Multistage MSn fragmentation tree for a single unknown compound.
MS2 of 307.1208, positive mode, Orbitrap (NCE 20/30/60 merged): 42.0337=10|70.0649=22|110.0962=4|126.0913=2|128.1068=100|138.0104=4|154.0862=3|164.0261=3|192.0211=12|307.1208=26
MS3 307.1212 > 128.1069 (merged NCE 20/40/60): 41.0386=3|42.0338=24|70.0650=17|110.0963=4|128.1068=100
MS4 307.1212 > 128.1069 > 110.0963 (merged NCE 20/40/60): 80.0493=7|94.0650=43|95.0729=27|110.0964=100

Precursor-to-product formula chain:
C16H20ClN2O2+ -(C9H6ClNO)-> C7H14NO+ -(H2O)-> C7H12N+
ADDUCT: [M+H]+
FORMULA: C16H19ClN2O2
SMILES: C(c1cc(-c2ccc(Cl)cc2)no1)N1CC(C)OCC1C
